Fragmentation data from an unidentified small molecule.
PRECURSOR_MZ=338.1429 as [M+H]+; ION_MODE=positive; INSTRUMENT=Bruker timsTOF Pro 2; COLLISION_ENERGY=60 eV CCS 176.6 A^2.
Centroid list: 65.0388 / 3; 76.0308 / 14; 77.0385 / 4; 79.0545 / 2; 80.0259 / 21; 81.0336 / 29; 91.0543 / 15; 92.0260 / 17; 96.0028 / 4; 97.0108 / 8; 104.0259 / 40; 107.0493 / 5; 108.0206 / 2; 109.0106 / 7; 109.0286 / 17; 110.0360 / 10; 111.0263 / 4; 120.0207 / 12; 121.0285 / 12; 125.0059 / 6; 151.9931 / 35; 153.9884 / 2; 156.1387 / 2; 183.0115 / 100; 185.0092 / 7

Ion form [M+H]+; neutral M computed as 338.1429 - 1.0073 = 337.1356.
How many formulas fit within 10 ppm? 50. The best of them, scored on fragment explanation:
C17H23NO4S +2.5 ppm, 98%
C11H24N5O3PS +5.6 ppm, 98%
C10H20FN7O3S +7.1 ppm, 98%
Tie-break: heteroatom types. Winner C17H23NO4S (+2.5 ppm, RDBE 7); runner-up C11H24N5O3PS needs more element kinds.
Subformula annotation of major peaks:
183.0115 C8H7O3S+, loss of C9H17NO
151.9931 C7H4O2S+, loss of C10H20NO2
104.0259 C7H4O+, loss of C10H20NO3S
97.0108 C5H5S+, loss of C12H19NO4
92.0260 C6H4O+, loss of C11H20NO3S
91.0543 C7H7+, loss of C10H17NO4S
81.0336 C5H5O+, loss of C12H19NO3S
80.0259 C5H4O+, loss of C12H20NO3S
76.0308 C6H4+, loss of C11H20NO4S
Fragment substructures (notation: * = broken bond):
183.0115 *C(=O)c1ccccc1S(C)(=O)=O
104.0259 *C(=O)c1ccccc1*
81.0336 *C(*)C1CCOC1
76.0308 *c1ccccc1*
Taken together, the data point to CS(=O)(=O)c1ccccc1C(=O)N1CCC(C2CCOC2)CC1 (C17H23NO4S).
